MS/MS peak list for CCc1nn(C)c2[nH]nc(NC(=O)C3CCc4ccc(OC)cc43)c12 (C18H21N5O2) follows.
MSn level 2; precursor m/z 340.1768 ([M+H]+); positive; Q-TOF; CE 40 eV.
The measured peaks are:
91.0548 0.18 C7H7+
95.0607 0.02
107.0495 0.04 C7H7O+
115.0549 0.04 C9H7+
117.0704 0.05 C9H9+
119.0864 0.04 C9H11+
122.0722 0.03
123.0675 0.04 C5H7N4+
132.0571 0.04 C7H6N3+
134.0593 0.05 C8H8NO+
145.0650 0.02 C10H9O+
147.0811 1.00 C10H11O+
149.0825 0.18 C7H9N4+
151.0981 0.10 C7H11N4+
166.1095 0.02 C7H12N5+
176.0933 0.10 C8H10N5+
CCS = 187.1
